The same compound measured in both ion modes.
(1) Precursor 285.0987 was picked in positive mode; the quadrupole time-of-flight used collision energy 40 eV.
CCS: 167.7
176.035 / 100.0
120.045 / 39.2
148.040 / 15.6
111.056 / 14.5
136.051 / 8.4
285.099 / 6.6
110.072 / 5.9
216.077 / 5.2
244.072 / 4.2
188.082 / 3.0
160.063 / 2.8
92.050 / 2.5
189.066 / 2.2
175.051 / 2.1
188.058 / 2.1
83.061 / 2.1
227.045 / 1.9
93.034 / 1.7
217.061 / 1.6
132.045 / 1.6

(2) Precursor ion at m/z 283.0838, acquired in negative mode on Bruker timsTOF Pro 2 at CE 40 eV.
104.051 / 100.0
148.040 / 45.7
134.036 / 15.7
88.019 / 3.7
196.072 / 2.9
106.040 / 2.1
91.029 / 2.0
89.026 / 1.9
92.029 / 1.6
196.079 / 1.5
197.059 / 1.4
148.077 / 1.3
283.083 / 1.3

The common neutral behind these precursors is 284.0914 from 285.0987 as [M+H]+; 284.0911 from 283.0838 as [M-H]-.
Q: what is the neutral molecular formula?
C14H12N4O3
Which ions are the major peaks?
from the [M-H]- precursor, 148.040 C8H6NO2-, 134.036 C6H4N3O-, 104.051 C7H6N-, 88.019 C6H2N-
Translate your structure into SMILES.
Cn1c(=O)oc2c(C(=O)Nc3cnc(C)nc3)cccc21
